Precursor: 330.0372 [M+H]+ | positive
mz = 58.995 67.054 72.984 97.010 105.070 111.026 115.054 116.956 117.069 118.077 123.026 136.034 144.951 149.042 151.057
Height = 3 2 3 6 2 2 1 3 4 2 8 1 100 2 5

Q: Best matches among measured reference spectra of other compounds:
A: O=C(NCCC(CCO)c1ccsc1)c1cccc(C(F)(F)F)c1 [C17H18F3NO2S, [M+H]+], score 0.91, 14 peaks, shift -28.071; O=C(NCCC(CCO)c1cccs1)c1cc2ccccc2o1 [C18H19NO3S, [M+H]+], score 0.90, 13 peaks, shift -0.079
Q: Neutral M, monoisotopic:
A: 329.0311
Q: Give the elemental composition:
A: C14H16ClNO2S2
Q: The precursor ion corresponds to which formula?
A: C14H17ClNO2S2+
Q: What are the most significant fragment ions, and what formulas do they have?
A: 151.057 C9H11S+, 144.951 C5H2ClOS+, 123.026 C7H7S+, 97.010 C5H5S+
Q: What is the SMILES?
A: O=C(NCCC(CCO)c1cccs1)c1ccc(Cl)s1
Q: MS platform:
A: Orbitrap ID-X
Q: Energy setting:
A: 60% (normalized)
